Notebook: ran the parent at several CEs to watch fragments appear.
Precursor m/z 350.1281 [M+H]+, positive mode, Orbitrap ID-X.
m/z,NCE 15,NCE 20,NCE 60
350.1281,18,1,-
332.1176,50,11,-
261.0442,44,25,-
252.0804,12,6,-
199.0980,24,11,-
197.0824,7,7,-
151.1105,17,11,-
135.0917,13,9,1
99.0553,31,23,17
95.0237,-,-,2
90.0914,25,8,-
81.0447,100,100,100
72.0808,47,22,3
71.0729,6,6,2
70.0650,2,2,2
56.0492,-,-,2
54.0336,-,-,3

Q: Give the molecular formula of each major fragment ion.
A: 332.1176 C15H18N5O2S+, 261.0442 C11H9N4O2S+, 252.0804 C11H14N3O2S+, 199.0980 C11H11N4+, 90.0914 C4H12NO+, 81.0447 C4H5N2+, 72.0808 C4H10N+
Q: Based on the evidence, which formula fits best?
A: C15H19N5O3S
Q: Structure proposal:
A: CC(C)(O)CNS(=O)(=O)c1ccc(C#N)cc1NCc1ccn[nH]1
